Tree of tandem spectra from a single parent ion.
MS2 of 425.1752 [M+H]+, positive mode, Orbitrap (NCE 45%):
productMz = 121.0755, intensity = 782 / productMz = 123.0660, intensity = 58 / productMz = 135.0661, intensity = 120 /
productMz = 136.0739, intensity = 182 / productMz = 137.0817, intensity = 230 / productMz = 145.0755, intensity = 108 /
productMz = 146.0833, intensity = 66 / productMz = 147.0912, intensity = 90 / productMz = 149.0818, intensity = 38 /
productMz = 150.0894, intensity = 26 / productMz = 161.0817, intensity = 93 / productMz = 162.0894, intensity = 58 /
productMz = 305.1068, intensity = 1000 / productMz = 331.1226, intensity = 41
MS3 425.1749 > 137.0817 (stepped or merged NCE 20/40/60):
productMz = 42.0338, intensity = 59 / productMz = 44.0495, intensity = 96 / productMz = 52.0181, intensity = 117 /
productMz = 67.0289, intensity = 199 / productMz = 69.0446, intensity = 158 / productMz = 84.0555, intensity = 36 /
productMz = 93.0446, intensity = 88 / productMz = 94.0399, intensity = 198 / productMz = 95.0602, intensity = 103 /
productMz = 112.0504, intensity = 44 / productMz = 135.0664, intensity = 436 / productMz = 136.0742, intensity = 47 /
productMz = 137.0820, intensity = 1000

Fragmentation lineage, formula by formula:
C21H25N6O2S+ -(C15H16N2O2S)-> C6H9N4+
{"formula": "C21H24N6O2S", "name": "5-(4-ETHYLBENZENESULFONYL)-2-[4-(PYRIDIN-2-YL)PIPERAZIN-1-YL]PYRIMIDIN-4-AMINE", "smiles": "CCc1ccc(S(=O)(=O)c2cnc(N3CCN(c4ccccn4)CC3)nc2N)cc1"}
